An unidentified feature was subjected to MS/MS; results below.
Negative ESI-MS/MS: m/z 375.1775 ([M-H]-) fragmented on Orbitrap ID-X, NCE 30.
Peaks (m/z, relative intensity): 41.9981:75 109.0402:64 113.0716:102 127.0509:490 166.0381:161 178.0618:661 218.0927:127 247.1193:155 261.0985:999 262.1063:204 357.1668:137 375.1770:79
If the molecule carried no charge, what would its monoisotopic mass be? 376.1859. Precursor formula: C17H23N6O4-. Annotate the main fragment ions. 357.1668 C17H21N6O3-, 261.0985 C12H13N4O3-, 247.1193 C12H15N4O2-, 178.0618 C8H8N3O2-, 127.0509 C5H7N2O2-. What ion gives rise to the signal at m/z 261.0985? C12H13N4O3-. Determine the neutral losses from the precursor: H2O (water) to 357.1668. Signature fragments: 41.9981 = cyanate. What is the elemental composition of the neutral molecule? C17H24N6O4. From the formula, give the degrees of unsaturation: 9. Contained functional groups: amide; lactam; pyrrolidine; imidazole. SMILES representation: Cn1cncc1CC(NC(=O)C1CCC(=O)N1)C(=O)N1CCCC1C(N)=O.
